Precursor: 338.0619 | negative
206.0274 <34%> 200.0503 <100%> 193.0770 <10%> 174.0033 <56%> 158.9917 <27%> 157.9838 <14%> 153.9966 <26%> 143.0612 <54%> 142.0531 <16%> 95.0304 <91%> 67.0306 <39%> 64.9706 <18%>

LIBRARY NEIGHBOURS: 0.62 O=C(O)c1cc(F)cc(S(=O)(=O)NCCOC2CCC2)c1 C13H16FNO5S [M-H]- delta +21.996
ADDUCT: [M-H]-
FORMULA: C14H14FN3O4S
SMILES: O=C(O)c1ccc(F)c(S(=O)(=O)N2CCC(n3cccn3)C2)c1
INSTRUMENT: Bruker timsTOF Pro 2
COLLISION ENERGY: 40 eV
CCS: 170.0
